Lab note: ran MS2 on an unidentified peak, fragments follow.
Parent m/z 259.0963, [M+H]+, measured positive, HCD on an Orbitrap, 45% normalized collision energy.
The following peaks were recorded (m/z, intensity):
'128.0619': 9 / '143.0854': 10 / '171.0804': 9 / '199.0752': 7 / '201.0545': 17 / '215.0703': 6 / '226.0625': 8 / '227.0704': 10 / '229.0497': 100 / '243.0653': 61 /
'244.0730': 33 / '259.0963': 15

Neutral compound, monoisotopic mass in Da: 258.0892. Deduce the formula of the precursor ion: C15H15O4+. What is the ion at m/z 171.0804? C12H11O+. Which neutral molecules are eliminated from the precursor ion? CH3 (a methyl radical) to 244.0730; CH4O (methanol) to 227.0704. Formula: C15H14O4. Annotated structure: COc1c2c(cc3ccc(=O)oc13)C=CC(C)(C)O2. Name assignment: Luvangetin.
